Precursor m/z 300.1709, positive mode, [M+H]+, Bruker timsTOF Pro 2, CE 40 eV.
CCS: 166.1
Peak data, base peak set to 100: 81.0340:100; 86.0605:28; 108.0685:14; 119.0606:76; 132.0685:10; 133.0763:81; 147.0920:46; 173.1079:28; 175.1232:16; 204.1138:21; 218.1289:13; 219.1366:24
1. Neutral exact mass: 299.1634
2. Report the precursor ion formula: C17H22N3O2+
3. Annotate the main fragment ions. 173.1079 C11H13N2+, 147.0920 C9H11N2+, 133.0763 C8H9N2+, 119.0606 C7H7N2+, 81.0340 C5H5O+
4. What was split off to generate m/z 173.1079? C6H9NO2
5. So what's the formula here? C17H21N3O2
6. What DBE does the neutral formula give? 9
7. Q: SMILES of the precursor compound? N(Cc1ccco1)c1ccccc1N1CCC(C(N)=O)CC1
